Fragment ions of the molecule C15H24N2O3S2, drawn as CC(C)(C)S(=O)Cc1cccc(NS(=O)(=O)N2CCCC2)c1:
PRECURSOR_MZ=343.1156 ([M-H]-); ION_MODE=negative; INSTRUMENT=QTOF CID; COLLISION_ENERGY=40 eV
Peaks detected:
{104.050(6) (C7H6N-),105.058(17) (C7H7N-),120.045(24),152.017(3) (C7H6NOS-),168.012(13) (C7H6NO2S-),197.039(2) (C8H9N2O2S-),238.079(100) (C11H14N2O2S-),287.053(3) (C11H15N2O3S2-)}
CCS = 180.1
